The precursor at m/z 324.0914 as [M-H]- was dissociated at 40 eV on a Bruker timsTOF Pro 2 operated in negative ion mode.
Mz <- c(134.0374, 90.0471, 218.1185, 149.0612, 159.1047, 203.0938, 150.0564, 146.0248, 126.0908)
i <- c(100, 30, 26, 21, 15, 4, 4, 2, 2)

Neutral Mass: 325.0984
Candidate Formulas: C15H19NO5S (+0.9 ppm), C17H21Cl2NO (-4.1 ppm), C7H15F4N5O5 (-6.9 ppm), C15H20ClN3OS (-8.9 ppm), C12H23NO5S2 (-9.5 ppm); 58 CHNOPSFCl formulas within 10 ppm
Formula: C15H19NO5S
Fragments: 134.0374 C8H6O2-, 90.0471 C7H6-
Groups: ester; amide; sulfone; methoxy; benzene ring
Smiles: c1cc(C(=O)OC)ccc1S(=O)(=O)CC(=O)NC1CCCC1
Name: methyl 4-[(cyclopentylcarbamoyl)methanesulfonyl]benzoate
